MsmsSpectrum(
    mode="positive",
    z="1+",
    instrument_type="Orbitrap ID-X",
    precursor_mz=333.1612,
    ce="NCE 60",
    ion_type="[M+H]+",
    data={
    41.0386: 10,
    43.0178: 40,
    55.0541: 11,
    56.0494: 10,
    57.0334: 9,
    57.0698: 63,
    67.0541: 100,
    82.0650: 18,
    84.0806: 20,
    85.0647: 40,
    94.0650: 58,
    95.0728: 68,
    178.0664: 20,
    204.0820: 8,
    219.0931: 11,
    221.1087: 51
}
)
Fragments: 221.1087 C12H14FN2O+; 95.0728 C6H9N+; 94.0650 C6H8N+; 85.0647 C5H9O+; 84.0806 C5H10N+; 67.0541 C5H7+; 57.0698 C4H9+; 43.0178 C2H3O+
Formula: C18H21FN2O3
Smiles: O=C(C1CCCOC1)N1CCC(c2noc3cc(F)ccc23)CC1
